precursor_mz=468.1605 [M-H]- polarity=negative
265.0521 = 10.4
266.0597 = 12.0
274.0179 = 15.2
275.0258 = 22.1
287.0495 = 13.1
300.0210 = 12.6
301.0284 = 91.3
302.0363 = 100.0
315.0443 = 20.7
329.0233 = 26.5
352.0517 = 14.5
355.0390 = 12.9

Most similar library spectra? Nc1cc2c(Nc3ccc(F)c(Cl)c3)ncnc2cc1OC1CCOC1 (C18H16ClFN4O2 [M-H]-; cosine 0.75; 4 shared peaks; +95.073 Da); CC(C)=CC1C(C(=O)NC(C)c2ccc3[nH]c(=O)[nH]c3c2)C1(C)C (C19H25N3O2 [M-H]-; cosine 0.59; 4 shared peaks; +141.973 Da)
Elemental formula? C24H25ClFN5O2
Formula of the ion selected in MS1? C24H24ClFN5O2-
Double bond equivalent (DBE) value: 14
Q: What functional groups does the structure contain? amide, methoxy, tertiary amine, aniline nitrogen, benzene ring, piperidine, pyrimidine
Resolved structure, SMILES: COc1cc2ncnc(Nc3ccc(F)c(Cl)c3)c2cc1NC(=O)C=CCN1CCCCC1
What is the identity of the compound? Dacomitinib
Which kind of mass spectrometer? Orbitrap ID-X
Energy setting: 60% (normalized)
